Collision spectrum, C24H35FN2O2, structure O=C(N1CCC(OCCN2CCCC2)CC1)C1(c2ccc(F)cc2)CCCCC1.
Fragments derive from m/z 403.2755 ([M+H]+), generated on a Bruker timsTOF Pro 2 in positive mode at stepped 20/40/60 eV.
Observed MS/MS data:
109.0452 1000
403.2765 998
177.1082 510
98.0966 125
81.0700 45
135.0608 43
116.1073 36
199.1813 26
84.0809 24
